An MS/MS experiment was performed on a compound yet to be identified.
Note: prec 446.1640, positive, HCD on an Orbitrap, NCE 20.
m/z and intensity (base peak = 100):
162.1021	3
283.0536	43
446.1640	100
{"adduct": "[M+H]+", "neutral_mass": "445.1572", "precursor_ion": "C24H24N5O2S+", "formula": "C24H23N5O2S", "smiles": "O=C(c1ccc(CN2C(=O)CSc3ncccc32)cc1)N1CCN(c2ccccn2)CC1", "name": "1-({4-[4-(PYRIDIN-2-YL)PIPERAZINE-1-CARBONYL]PHENYL}METHYL)-1H,2H,3H-PYRIDO[2,3-B][1,4]THIAZIN-2-ONE"}
